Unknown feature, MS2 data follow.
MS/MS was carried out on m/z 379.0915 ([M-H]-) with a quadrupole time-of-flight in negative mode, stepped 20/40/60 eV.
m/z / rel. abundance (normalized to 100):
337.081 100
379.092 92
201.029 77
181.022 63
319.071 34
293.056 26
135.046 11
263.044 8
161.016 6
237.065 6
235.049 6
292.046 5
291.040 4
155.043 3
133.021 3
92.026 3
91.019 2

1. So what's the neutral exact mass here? 380.0984
2. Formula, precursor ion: C18H14F3N2O4-
3. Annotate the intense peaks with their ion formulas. 337.081 C16H12F3N2O3-, 319.071 C16H10F3N2O2-, 293.056 C16H9N2O4-, 201.029 C8H4F3N2O-, 181.022 C8H3F2N2O-
4. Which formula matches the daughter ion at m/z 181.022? C8H3F2N2O-
5. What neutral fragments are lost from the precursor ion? C2H2O (ketene) to 337.081
6. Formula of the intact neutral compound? C18H15F3N2O4
7. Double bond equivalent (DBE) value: 11
8. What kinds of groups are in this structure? amide; benzene ring; trifluoromethyl
9. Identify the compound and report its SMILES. c12cccc(C(=O)Nc3cc(C(F)(F)F)ccc3NC(C)=O)c1OCCO2
